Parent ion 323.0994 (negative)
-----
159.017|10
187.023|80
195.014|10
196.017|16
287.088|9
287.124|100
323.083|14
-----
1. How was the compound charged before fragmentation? [M+Cl]-
2. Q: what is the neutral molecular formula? C11H15F3N6
3. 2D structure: CCN(C)CCNc1ccc2nnc(C(F)(F)F)n2n1
4. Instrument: Orbitrap ID-X
5. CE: NCE 15/20/60 merged
